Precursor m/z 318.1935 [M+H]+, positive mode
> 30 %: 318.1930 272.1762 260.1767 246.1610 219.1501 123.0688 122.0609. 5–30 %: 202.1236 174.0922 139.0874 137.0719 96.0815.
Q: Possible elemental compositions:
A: C14H28N3O3P (-1.9 ppm), C16H23N5O2 (+3.3 ppm), C13H24F5N3 (-8.9 ppm); 16 CHNOPSFCl formulas within 10 ppm
Q: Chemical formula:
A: C16H23N5O2
Q: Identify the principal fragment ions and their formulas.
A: 219.1501 C13H19N2O+, 123.0688 C5H7N4+, 122.0609 C7H8NO+
Q: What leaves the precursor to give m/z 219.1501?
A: C3H5N3O
Q: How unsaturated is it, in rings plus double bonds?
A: 8
Q: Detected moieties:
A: alcohol, methoxy, secondary amine, pyridine
Q: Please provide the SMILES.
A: COc1ccnc(CNC2CCCCC2n2cc(CO)nn2)c1
Q: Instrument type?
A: Bruker timsTOF Pro 2
Q: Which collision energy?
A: stepped 20/40/60 eV
Q: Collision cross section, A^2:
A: 175.5
